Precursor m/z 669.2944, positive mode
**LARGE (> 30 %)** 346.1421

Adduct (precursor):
[2M+Na]+
Assigned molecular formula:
C20H21NO3
Peak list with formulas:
346.1421 C20H21NNaO3+
MS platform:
Bruker timsTOF Pro 2
Which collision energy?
40 eV
CCS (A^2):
253.2
